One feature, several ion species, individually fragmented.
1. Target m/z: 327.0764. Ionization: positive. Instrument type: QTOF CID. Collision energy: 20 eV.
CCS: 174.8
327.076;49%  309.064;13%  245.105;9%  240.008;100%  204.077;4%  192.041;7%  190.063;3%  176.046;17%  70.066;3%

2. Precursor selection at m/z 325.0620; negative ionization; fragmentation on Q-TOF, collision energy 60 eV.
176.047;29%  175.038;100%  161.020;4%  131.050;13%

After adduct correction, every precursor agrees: 326.0691 from 327.0764 as [M+H]+, 326.0693 from 325.0620 as [M-H]-.
FORMULA	C12H14N4O5S
FRAGMENTS	from the [M+H]+ precursor, 309.064 C12H13N4O4S+; 240.008 C8H6N3O4S+; 176.046 C8H6N3O2+
SMILES	OC1(C)CN(S(=O)(=O)c2cnc3c(c2)c(=O)[nH]c(=O)n3C)C1
